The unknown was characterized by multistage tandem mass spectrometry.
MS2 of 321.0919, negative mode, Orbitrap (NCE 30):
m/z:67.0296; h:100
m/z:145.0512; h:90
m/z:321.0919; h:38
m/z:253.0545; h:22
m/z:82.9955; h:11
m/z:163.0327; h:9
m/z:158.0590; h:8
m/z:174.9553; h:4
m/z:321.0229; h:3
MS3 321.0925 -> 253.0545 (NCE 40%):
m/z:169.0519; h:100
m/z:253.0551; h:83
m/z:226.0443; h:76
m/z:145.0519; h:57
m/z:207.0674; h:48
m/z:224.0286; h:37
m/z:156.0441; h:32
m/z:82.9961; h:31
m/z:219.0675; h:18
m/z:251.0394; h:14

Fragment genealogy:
C16H13N6S- -(C3H4N2)-> C13H9N4S-
Adduct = [M-H]-
Formula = C16H14N6S
Smiles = c1cnc2ncnc(NCC(c3ccsc3)n3cccn3)c2c1
